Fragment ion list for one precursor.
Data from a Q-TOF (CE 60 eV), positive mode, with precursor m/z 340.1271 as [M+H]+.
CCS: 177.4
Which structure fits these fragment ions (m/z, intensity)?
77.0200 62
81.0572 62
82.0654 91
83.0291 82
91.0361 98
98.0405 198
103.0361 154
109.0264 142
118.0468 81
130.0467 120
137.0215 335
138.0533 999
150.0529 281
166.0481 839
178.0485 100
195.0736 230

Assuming [M+H]+, subtracting the adduct gives 340.1271 - 1.0073 = 339.1198 Da for the neutral.
There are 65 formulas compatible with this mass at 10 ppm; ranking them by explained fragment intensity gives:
C9H16F3N9S -1.0 ppm, 100%
C16H16F3N3O2 +1.1 ppm, 100%
C11H14FN9O3 -1.6 ppm, 100%
C13H17F4N3O3 -2.3 ppm, 100%
Fragment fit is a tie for C16H16F3N3O2 and C9H16F3N9S. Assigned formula C16H16F3N3O2 (+1.1 ppm, RDBE 9).
Fragment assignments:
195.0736 C7H10F3N2O+, loss of C9H7NO
166.0481 C6H7F3NO+, loss of C10H10N2O
150.0529 C6H7F3N+, loss of C10H10N2O2
138.0533 C5H7F3N+, loss of C11H10N2O2
137.0215 C5H4F3O+, loss of C11H13N3O
109.0264 C4H4F3+, loss of C12H13N3O2
103.0361 C5H5F2+, loss of C11H12FN3O2
Suggested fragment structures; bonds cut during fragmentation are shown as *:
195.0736 *CN1CC(C(N)=O)C(C(F)(F)F)C1
150.0529 *CN1CC(*)C(C(F)(F)F)C1
138.0533 *C1CN(*)CC1C(F)(F)F
Taken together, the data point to NC(=O)C1CN(Cc2cc(-c3ccccc3)on2)CC1C(F)(F)F (C16H16F3N3O2).
